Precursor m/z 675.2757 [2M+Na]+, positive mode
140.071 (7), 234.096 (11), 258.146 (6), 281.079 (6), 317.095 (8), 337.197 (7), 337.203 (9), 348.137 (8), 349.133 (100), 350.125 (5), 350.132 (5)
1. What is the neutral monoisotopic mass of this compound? 326.1431
2. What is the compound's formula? C19H19FN2O2
3. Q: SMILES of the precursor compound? O=C(Nc1ccccc1)C1CCCN(C(=O)c2ccccc2F)C1
4. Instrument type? Bruker timsTOF Pro 2
5. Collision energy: 60 eV
6. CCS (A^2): 249.8
